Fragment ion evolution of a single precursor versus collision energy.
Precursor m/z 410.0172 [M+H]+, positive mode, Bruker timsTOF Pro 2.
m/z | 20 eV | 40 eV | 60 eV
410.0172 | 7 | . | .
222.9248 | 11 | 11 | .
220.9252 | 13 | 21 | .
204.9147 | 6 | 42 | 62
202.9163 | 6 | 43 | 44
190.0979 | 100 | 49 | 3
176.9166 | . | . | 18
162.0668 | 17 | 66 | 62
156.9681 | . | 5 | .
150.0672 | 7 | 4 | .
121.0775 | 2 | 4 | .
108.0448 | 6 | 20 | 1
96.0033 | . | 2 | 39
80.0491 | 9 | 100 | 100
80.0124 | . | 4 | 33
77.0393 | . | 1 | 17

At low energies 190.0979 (C10H12N3O+) dominates the spectrum; 80.0491 (C5H6N+) does so at high energies.
{"fragments": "220.9252 C6H6BrO2S+, 202.9163 C6H4BrOS+, 190.0979 C10H12N3O+, 162.0668 C8H8N3O+, 108.0448 C6H6NO+, 96.0033 C5H4S+, 80.0491 C5H6N+, 77.0393 C6H5+", "formula": "C16H16BrN3O3S", "smiles": "CC(C)(c1noc(C2(C#N)CCC2)n1)S(=O)(=O)c1ccc(Br)cc1"}
